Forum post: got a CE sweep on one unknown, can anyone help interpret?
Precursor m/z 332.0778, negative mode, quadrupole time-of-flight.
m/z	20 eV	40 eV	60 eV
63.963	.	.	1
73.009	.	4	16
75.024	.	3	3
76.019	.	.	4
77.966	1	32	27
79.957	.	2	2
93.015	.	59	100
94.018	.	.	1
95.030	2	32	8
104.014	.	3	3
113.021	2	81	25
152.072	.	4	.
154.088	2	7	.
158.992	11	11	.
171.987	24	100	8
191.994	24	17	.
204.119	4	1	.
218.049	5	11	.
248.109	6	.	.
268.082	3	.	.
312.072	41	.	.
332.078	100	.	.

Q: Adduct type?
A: [M-H]-
Q: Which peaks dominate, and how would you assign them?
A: 312.072 C14H15FNO4S-, 218.049 C8H12NO4S-, 191.994 C6H4F2NO2S-, 171.987 C6H3FNO2S-, 158.992 C6H4FO2S-, 113.021 C6H3F2-, 95.030 C6H4F-, 77.966 NO2S-
Q: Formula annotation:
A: C14H17F2NO4S
Q: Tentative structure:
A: O=C(O)C1CCC(CNS(=O)(=O)c2c(F)cccc2F)CC1
